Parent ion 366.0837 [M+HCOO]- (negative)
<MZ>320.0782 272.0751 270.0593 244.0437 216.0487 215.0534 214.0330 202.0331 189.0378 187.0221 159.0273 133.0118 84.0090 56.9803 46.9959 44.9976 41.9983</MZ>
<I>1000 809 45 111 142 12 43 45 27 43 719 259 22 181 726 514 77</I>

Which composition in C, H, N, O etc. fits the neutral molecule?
C16H19NO2S2
Annotate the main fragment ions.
320.0782 C16H18NO2S2-, 272.0751 C15H14NO2S-, 46.9959 CH3S-
Key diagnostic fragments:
41.9983 = cyanate
Report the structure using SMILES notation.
c1cscc1-c1ccc(C(=O)NCC(O)CCSC)cc1
Which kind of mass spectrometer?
Orbitrap ID-X, MSn scans merged into one pseudo-MS2
Collision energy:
NCE 15/20/40/60 merged
